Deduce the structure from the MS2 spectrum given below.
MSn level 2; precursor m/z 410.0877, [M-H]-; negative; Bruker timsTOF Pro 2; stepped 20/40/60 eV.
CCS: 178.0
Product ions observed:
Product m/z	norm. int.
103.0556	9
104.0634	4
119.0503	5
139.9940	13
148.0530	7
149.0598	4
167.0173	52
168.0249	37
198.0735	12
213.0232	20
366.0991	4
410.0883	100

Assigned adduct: [M-H]-. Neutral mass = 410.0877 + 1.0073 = 411.0950 Da.
Taking C19H19F2NO5S from the 198 candidates at 10 ppm (-0.5 ppm error, RDBE 10).
Given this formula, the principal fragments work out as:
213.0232 C9H9O4S-, loss of C10H9F2NO
198.0735 C10H10F2NO-, loss of C9H8O4S
167.0173 C8H7O2S-, loss of C11H11F2NO3
139.9940 C6H4O2S-, loss of C13H14F2NO3
103.0556 C8H7-, loss of C11H11F2NO5S
ID: O=C(O)CCc1ccc(S(=O)(=O)N2CCCc3cc(OC(F)F)ccc32)cc1  FORMULA: C19H19F2NO5S
